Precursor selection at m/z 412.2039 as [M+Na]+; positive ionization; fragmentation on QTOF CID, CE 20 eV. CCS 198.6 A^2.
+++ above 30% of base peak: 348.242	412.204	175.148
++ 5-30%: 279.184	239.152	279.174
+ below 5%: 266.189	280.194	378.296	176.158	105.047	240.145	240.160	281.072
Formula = C21H31N3O2S
Smiles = c1(C)cc(C(C)(C)C)cc(C)c1CS(=O)(=O)c1nnc(C(C)C)n1C1CC1
